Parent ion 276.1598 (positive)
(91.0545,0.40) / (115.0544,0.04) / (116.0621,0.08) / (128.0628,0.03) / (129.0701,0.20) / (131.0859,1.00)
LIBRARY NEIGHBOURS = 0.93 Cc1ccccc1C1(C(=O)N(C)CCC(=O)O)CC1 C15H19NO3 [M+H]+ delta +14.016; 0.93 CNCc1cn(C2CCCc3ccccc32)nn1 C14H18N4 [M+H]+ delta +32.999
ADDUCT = [M+H]+
FORMULA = C16H21NO3
SMILES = CN(CC1CCc2ccccc21)C(=O)C(C)(C)C(=O)O
INSTRUMENT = Bruker timsTOF Pro 2
COLLISION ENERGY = 40 eV
CCS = 161.5
